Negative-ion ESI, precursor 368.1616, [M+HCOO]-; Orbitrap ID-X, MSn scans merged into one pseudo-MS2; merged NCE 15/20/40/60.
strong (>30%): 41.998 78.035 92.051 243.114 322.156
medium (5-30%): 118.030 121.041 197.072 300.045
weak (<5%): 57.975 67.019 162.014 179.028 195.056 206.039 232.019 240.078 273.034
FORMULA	C19H21N3O2
GROUPS	amide, benzene ring, pyridine
SMILES	O=C(Nc1cccc(C(=O)NC2CCCCC2)c1)c1cccnc1
